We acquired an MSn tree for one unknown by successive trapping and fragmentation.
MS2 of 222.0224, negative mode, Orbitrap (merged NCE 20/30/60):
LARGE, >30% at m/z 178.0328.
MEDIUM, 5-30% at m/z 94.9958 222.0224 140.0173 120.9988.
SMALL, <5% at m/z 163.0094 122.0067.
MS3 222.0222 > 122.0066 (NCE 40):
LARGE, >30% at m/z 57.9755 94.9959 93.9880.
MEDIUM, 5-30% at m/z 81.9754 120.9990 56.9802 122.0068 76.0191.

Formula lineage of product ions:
C10H8NO3S- -(C4H4O3)-> C6H4NS-
{"adduct": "[M-H]-", "formula": "C10H9NO3S", "smiles": "CC1Sc2ccc(C(=O)O)cc2NC1=O"}
